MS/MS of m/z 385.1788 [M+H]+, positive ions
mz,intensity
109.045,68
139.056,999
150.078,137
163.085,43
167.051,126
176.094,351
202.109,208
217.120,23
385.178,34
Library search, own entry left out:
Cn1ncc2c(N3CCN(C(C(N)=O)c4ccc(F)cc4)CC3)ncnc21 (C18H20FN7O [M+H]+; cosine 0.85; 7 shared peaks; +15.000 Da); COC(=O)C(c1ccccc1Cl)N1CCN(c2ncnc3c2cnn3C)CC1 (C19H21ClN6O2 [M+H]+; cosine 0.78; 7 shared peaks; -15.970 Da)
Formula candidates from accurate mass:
C17H30ClFO6 (+0.1 ppm), C19H21FN6O2 (+1.4 ppm), C17H20F4N6 (+7.7 ppm); 90 CHNOPSFCl formulas within 10 ppm
What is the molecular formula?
C19H21FN6O2
Which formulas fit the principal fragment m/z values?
202.109 C10H12N5+, 167.051 C9H8FO2+, 150.078 C6H8N5+, 139.056 C8H8FO+, 109.045 C7H6F+
What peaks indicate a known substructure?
109.045 = fluorobenzyl
Which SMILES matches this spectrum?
COC(=O)C(c1ccc(F)cc1)N1CCN(c2ncnc3c2cnn3C)CC1
Instrument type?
Bruker timsTOF Pro 2
CE:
40 eV
Collision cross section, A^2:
194.3
